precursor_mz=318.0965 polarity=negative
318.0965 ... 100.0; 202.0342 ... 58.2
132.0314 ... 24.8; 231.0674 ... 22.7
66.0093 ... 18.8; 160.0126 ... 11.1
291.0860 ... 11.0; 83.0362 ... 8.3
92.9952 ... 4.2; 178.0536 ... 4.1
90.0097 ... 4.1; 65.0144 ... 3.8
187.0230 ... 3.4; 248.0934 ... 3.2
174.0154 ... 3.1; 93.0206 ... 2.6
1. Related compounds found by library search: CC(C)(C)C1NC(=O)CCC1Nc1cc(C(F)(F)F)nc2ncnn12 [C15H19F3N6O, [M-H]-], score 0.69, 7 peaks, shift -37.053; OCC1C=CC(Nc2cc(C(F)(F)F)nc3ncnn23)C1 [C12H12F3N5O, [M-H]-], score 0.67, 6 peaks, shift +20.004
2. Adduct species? [M-H]-
3. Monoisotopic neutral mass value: 319.1045
4. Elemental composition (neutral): C15H12F3N5
5. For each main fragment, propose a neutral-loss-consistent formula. 291.0860 C14H10F3N4-; 231.0674 C14H7N4-; 202.0342 C6H3F3N5-; 178.0536 C7H5FN5-; 132.0314 C5H2N5-
6. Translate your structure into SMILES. FC(F)(F)c1cc(NCC2Cc3ccccc32)n2ncnc2n1
7. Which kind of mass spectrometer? Orbitrap ID-X, MSn scans merged into one pseudo-MS2
8. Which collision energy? stepped or merged NCE 20/40/45/60
